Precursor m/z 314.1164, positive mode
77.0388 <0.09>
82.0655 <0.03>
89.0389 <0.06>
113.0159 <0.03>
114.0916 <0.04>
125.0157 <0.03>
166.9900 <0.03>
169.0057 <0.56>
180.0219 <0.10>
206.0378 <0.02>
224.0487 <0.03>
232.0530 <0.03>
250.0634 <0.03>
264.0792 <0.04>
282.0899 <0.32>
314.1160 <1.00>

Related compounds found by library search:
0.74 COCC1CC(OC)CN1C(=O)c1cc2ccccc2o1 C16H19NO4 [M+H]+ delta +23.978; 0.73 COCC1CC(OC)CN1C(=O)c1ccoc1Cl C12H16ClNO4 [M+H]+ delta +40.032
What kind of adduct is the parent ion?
[M+H]+
Neutral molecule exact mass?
313.1081
Determine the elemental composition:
C15H20ClNO4
Which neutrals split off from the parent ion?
CH4O (methanol) to 282.0899
Hallmark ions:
125.0157 = chlorobenzyl, 77.0388 = phenyl
Identify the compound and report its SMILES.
C1(COC)CC(OC)CN1Cc1c(Cl)cccc1C(=O)O
Instrument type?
Bruker timsTOF Pro 2
Energy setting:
20/40/60 eV combined
Collision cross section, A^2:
162.9
